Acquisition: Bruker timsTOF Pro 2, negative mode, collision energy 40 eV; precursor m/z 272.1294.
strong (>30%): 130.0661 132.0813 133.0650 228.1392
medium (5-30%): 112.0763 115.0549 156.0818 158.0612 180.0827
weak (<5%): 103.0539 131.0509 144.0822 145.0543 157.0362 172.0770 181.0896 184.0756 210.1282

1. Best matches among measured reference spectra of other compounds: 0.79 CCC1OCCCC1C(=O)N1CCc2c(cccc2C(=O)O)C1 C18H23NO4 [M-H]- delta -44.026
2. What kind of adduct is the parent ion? [M-H]-
3. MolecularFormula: C16H19NO3
4. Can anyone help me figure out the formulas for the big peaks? 228.1392 C15H18NO-, 133.0650 C9H9O-, 132.0813 C9H10N-
5. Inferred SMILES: CCC1(C(=O)N2CCc3c(cccc3C(=O)O)C2)CC1
